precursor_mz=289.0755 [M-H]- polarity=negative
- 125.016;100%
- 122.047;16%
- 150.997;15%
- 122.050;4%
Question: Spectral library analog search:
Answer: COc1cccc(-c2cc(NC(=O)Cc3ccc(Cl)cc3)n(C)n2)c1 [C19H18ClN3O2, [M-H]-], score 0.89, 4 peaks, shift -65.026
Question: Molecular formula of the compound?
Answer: C15H15ClN2O2
Question: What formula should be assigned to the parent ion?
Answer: C15H14ClN2O2-
Question: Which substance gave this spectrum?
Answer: 2-(3-chlorophenyl)-N-(1,4-dimethyl-6-oxo-1,6-dihydropyridin-3-yl)acetamide
Question: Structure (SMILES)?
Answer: Cc1cc(=O)n(C)cc1NC(=O)Cc1cccc(Cl)c1
Question: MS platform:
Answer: Bruker timsTOF Pro 2
Question: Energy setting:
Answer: 40 eV
Question: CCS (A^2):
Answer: 172.2
